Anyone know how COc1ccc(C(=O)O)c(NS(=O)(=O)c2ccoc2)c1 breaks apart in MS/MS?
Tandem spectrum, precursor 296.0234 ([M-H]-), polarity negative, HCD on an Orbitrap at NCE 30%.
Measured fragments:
[100.9697[8] | 144.0448[21] | 145.0525[10] | 150.0552[25] | 173.0473[59] | 237.0092[6] | 252.0326[100] | 296.0225[33]]
